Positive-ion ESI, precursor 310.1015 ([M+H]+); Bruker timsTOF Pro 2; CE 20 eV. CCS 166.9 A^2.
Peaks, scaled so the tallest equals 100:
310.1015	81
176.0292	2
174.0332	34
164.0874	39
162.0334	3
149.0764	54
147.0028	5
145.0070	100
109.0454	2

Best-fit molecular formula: C14H16FN3O2S. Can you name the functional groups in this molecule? sulfonamide; benzene ring; pyrrolidine; pyrazole; aryl fluoride. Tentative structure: N1(S(=O)(=O)c2cnn(C)c2)CCC(c2cccc(F)c2)C1. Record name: 4-{[3-(3-fluorophenyl)pyrrolidin-1-yl]sulfonyl}-1-methyl-1H-pyrazole.
